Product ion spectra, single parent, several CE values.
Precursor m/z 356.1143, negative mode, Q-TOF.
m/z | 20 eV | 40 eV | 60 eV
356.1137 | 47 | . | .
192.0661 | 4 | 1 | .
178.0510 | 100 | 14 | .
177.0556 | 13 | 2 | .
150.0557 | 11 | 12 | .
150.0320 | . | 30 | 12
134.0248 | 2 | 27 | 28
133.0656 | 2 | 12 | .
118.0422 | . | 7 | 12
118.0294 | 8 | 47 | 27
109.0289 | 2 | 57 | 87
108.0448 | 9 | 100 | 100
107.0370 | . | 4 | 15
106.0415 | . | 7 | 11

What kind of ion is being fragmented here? [M-H]-. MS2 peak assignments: 178.0510 C9H8NO3-; 177.0556 C10H9O3-; 150.0557 C8H8NO2-; 150.0320 C8H6O3-; 134.0248 C7H4NO2-; 133.0656 C9H9O-; 118.0422 C8H6O-; 118.0294 C7H4NO-. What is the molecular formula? C19H19NO6. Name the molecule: 4-{2-[(2,3-dihydro-1,4-benzodioxin-2-yl)formamido]ethyl}-3-methoxybenzoic acid. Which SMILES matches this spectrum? COc1cc(C(=O)O)ccc1CCNC(=O)C1COc2ccccc2O1.
